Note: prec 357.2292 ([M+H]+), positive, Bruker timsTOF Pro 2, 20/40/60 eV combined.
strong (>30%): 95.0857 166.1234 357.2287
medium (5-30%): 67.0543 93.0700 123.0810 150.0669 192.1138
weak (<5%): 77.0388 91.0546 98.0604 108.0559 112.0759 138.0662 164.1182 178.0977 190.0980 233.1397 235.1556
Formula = C20H28N4O2
Smiles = O=C(C1=CCCCCC1)N1CCOC(c2ccnc(N3CCCC3)n2)C1
